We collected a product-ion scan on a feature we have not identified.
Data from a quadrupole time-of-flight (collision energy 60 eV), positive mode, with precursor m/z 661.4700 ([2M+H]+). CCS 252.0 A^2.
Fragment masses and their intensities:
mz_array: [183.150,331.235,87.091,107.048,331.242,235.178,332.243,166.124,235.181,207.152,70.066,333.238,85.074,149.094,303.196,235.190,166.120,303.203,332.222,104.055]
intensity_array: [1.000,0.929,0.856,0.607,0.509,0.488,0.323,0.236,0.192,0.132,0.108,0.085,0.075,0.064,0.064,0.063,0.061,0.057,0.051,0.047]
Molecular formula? C20H30N2O2. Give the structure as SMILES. CC(CCc1ccc(O)cc1)NC1CCN(C(=O)C2CCCC2)C1.
